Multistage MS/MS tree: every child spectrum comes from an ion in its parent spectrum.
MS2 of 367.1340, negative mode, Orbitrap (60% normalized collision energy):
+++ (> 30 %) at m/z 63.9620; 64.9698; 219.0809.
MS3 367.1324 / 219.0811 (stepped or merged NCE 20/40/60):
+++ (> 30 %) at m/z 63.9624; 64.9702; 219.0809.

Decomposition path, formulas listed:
C17H23N2O5S-, minus C9H8O2 gives C8H15N2O3S-
- Which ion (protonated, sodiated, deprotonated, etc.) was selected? [M-H]-
- Formula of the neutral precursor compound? C17H24N2O5S
- Connectivity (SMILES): O=S(=O)(c1cc(C)c(C)c(C(=O)O)c1)N1CCC2OCCN(C)C2C1
